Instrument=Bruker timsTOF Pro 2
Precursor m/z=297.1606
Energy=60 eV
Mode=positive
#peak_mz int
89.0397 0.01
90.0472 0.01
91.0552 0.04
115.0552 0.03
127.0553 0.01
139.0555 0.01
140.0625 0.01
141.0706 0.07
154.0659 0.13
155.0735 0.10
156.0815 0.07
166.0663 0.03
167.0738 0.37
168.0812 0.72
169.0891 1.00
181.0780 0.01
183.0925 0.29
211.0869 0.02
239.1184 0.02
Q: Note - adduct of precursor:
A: [M+H]+
Q: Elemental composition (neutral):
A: C18H20N2O2
Q: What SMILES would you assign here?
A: O=C(NCc1ccc(-c2cccnc2)cc1)C1CCCOC1
